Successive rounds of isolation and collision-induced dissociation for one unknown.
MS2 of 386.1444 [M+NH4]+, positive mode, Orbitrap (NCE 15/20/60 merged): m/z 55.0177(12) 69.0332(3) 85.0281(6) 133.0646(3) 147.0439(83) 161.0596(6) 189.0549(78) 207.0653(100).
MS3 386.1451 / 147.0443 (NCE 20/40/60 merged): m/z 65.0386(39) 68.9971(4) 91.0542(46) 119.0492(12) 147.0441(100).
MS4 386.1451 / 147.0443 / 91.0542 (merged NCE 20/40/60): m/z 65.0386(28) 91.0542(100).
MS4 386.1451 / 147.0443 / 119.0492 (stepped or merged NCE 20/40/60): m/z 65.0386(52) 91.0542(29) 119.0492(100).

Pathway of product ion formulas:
C17H24NO9+, minus C8H17NO7 gives C9H7O2+, minus C2O2 gives C7H7+
C17H24NO9+, minus C8H17NO7 gives C9H7O2+, minus CO gives C8H7O+
1. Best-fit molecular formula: C17H20O9
2. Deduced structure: O=C(O)CCc1cc2ccoc2cc1OC1OC(CO)C(O)C(O)C1O
3. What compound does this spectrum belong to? Cnidioside A
